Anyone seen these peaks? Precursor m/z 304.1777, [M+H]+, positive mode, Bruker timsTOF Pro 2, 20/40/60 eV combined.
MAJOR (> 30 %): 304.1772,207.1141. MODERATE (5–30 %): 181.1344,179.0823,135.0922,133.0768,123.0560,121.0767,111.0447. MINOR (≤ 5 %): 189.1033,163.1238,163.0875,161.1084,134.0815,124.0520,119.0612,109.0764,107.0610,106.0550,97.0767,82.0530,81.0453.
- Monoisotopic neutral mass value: 303.1695
- Precursor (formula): C15H22N5O2+
- What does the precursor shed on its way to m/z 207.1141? C4H7N3
- Deduce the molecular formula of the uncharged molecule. C15H21N5O2
- Unsaturation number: 8
- Moieties: amide, imidazole, pyrazole
- Annotated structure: c1cc(NC(=O)C2CCCOC2c2nccn2CC)nn1C
